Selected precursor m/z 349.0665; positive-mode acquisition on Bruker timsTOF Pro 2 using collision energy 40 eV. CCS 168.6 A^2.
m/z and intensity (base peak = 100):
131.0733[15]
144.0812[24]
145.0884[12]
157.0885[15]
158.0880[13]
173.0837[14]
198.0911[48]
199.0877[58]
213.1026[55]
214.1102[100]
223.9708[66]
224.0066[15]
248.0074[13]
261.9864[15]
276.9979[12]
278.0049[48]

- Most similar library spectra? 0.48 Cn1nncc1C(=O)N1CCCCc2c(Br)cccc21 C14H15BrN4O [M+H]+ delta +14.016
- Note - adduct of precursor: [M+H]+
- Formula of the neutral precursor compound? C15H17BrN4O
- Formula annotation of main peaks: 224.0066 C10H11BrN+; 223.9708 C9H7BrNO+; 157.0885 C11H11N+; 145.0884 C10H11N+; 144.0812 C10H10N+
- SMILES: CCn1nncc1C(=O)N1CCCc2ccc(Br)c(C)c21
- Identify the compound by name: 7-bromo-1-(1-ethyl-1H-1,2,3-triazole-5-carbonyl)-8-methyl-1,2,3,4-tetrahydroquinoline
